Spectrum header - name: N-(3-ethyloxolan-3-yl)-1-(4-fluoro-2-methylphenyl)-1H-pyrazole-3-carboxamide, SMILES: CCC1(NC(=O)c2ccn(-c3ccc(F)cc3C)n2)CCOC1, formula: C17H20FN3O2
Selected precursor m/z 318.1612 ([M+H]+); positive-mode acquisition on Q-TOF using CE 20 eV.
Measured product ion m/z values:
tall, 30-100% at m/z 203.0620, 220.0886, 318.1613.
medium, 5-30% at m/z 99.0808.
short, 0-5% at m/z 202.0785, 221.0725.
